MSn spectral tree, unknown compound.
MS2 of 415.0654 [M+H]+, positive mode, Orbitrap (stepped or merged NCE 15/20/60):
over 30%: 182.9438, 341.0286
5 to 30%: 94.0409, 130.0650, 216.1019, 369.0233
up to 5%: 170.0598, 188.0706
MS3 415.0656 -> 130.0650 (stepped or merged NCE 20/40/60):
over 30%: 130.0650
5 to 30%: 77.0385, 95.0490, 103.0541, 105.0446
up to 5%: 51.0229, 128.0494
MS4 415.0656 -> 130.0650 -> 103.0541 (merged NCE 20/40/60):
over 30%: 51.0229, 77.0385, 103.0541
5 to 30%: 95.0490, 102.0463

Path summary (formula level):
C20H20BrN2O3+ -(C11H12BrNO3)-> C9H8N+ -(CHN)-> C8H7+
{"formula": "C20H19BrN2O3", "class": "Benzene and substituted derivatives", "smiles": "CCOC(=O)C(Cc1c[nH]c2ccccc12)NC(=O)c1ccccc1Br"}
